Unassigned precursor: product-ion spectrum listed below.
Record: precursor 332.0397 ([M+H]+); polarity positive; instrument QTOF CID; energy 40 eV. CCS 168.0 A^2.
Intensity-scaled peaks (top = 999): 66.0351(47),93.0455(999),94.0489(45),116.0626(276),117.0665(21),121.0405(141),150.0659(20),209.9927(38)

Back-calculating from [M+H]+, 332.0397 - 1.0073 yields a neutral mass of 331.0324 Da.
Elemental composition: C15H14BrN3O, +1.2 ppm, RDBE 10.
Formulas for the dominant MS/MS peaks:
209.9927 C9H9BrN+, loss of C6H6N2O
121.0405 C6H5N2O+, loss of C9H10BrN
116.0626 C9H8+, loss of C6H7BrN3O
93.0455 C5H5N2+, loss of C10H10BrNO
66.0351 C4H4N+, loss of C11H11BrN2O
Which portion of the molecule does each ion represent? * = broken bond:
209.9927 *N1CCc2cc(Br)ccc2C1
121.0405 *C(=O)c1cnc(C)cn1
93.0455 *c1cnc(C)cn1
Identified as c1nc(C)cnc1C(=O)N1CCc2cc(Br)ccc2C1 (molecular formula C15H14BrN3O).
